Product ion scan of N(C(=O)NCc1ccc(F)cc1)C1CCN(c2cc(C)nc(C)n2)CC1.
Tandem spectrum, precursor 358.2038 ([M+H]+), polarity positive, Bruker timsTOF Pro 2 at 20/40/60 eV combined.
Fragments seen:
strong (>30%): 136.0873 [C7H10N3+] 233.1407 [C12H17N4O+] 358.2044 [C19H25FN5O+]
medium (5-30%): 190.1342 [C11H16N3+] 207.1608 [C11H19N4+]
weak (<5%): 107.0609 [C6H7N2+] 109.0451 [C7H6F+] 109.0764 [C6H9N2+] 162.1027 [C9H12N3+]
Collision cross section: 192.7
